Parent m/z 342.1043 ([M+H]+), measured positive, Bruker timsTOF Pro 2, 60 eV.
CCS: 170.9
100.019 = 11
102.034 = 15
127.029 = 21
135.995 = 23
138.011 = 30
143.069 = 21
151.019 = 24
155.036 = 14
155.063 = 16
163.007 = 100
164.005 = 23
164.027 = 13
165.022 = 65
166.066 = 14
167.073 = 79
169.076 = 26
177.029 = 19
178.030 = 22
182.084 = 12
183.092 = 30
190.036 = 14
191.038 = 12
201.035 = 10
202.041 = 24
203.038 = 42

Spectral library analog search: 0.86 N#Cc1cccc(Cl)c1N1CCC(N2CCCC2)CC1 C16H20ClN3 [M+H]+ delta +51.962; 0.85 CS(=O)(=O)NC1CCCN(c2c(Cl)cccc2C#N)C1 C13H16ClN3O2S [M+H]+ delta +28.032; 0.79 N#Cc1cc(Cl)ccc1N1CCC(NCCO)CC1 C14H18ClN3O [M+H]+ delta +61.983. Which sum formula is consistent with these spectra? C15H20ClN3O2S. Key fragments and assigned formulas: 167.073 C12H9N+, 165.022 C8H6ClN2+, 163.007 C8H4ClN2+. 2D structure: c1ccc(C#N)c(N2CCC(N(CC)S(C)(=O)=O)CC2)c1Cl. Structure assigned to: N-[1-(2-chloro-6-cyanophenyl)piperidin-4-yl]-N-ethylmethanesulfonamide.
